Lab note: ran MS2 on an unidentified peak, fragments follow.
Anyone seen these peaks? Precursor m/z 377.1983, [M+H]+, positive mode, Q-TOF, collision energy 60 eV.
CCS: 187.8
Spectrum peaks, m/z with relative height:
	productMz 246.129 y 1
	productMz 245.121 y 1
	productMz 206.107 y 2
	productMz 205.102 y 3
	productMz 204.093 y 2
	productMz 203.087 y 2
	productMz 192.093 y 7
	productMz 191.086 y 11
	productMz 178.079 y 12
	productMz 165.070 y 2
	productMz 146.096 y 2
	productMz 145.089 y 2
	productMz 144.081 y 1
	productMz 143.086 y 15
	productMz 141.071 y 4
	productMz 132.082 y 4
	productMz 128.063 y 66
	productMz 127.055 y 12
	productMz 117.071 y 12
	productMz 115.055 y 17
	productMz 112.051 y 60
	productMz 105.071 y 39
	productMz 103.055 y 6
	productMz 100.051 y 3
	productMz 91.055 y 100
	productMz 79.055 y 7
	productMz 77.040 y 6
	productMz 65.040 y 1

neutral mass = 376.1899
precursor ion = C22H25N4O2+
fragments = 128.063 C10H8+; 112.051 C4H6N3O+; 91.055 C7H7+
diagnostic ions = 91.055 = benzyl/tropylium
formula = C22H24N4O2
rdbe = 13
groups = amide, benzene ring
smiles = c1cccc2c1C(c1ccccc1)C(C)N(C(=O)Cn1ncn(C)c1=O)CC2
